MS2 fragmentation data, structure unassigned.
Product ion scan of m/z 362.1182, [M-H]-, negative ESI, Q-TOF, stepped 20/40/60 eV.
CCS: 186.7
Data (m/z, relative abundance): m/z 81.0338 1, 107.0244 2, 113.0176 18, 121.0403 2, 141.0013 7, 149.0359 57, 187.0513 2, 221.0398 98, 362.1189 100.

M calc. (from [M-H]-): 362.1182 + 1.0073 = 363.1255 Da
Accurate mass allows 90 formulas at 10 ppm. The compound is C17H21N3O4S (+0.5 ppm, 9 rings plus double bonds).
Interpretation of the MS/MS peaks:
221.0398 C10H9N2O2S-, loss of C7H11NO2
113.0176 C4H5N2S-, loss of C13H15NO4
Annotation: Cc1occc1C(=O)Nc1nc(CC(=O)NC(C)C2CCOC2)cs1, C17H21N3O4S
